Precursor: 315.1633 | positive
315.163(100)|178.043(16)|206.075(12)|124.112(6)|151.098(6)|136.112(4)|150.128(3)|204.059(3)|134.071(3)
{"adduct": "[M+H]+", "candidate_formulas": "C9H26N6O2S2 (+0.5 ppm), C13H27FO5S (-1.0 ppm), C17H22N4S (-1.6 ppm), C11H21F3N4O3 (-1.8 ppm), C9H21ClF2N8 (+4.6 ppm); 14 CHNOPSFCl formulas within 5 ppm", "formula": "C17H22N4S", "fragments": "206.075 C10H12N3S+; 178.043 C8H8N3S+; 150.128 C10H16N+; 136.112 C9H14N+; 124.112 C8H14N+", "rdbe": "9", "smiles": "Cc1csc2c(N3CC(N4CC5CCCC5C4)C3)ncnc12", "instrument": "Orbitrap ID-X", "collision_energy": "NCE 20%"}
